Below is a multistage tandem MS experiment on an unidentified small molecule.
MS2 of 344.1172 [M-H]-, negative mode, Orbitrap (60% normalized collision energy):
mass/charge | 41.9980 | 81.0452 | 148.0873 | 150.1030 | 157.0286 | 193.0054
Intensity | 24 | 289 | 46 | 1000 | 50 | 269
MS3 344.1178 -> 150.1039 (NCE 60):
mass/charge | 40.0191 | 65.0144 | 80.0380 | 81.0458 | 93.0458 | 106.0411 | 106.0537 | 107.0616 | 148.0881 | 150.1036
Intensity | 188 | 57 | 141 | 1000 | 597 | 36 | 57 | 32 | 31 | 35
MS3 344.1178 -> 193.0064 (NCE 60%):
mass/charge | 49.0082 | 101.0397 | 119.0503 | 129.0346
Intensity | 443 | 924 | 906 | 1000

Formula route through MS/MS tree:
C18H19ClN3O2- -(C10H7ClO2)-> C8H12N3-
C18H19ClN3O2- -(C8H13N3)-> C10H6ClO2-
FORMULA	C18H20ClN3O2
SMILES	O=C(Cc1cc(Cl)cc2c1OCC2)N1CCCC(c2ccn[nH]2)C1
